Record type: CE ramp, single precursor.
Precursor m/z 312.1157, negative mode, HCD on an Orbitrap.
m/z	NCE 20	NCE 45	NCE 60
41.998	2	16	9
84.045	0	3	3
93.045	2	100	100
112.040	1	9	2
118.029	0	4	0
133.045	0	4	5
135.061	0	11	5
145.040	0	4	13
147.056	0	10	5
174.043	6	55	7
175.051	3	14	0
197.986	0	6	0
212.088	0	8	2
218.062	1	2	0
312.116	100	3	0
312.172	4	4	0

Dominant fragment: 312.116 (C17H15FN3O2-) at low energy, 93.045 (C5H5N2-) at high energy.
- Ion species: [M-H]-
- Label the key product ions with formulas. 175.051 C9H7N2O2-; 174.043 C9H6N2O2-; 145.040 C8H5N2O-; 135.061 C9H8F-; 93.045 C5H5N2-; 41.998 CNO-
- Provide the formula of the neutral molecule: C17H16FN3O2
- Structure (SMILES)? CN1C(=O)CC(C(=O)Nc2ccncc2)C1c1ccc(F)cc1
